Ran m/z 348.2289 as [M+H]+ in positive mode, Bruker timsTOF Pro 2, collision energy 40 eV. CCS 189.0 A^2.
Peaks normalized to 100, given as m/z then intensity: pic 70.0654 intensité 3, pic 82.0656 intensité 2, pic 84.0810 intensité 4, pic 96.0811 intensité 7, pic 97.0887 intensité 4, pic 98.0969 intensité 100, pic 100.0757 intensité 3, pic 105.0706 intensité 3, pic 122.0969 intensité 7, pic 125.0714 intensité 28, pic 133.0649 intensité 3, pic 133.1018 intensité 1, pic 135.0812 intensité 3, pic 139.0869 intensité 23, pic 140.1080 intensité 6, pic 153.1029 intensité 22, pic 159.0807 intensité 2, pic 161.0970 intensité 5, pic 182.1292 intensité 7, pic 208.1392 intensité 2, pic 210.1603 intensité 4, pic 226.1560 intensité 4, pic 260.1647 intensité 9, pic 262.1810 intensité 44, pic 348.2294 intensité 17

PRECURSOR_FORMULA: C19H30N3O3+. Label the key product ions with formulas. 262.1810 C16H24NO2+; 125.0714 C6H9N2O+; 98.0969 C6H12N+. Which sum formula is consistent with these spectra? C19H29N3O3. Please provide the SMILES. CCc1ccc(OCC(O)CN2CCC(N3CCNC3=O)CC2)cc1.
